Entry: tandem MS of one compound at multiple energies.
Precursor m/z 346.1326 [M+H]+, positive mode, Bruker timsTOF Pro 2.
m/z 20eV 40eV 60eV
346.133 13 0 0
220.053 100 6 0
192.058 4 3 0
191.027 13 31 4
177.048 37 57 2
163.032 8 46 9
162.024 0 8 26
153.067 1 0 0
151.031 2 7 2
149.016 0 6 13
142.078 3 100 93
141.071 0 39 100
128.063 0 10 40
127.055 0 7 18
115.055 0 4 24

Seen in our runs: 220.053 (C12H11ClNO+) tops the low-energy scan, 141.071 (C11H9+) tops the high-energy scan.
What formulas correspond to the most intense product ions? 220.053 C12H11ClNO+; 191.027 C11H8ClO+; 177.048 C11H10Cl+; 163.032 C10H8Cl+; 162.024 C10H7Cl+; 149.016 C9H6Cl+; 142.078 C11H10+; 141.071 C11H9+. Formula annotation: C18H20ClN3O2. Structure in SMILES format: c1(C)noc(CC)c1NC(=O)N1CC=C(c2cccc(Cl)c2)CC1.
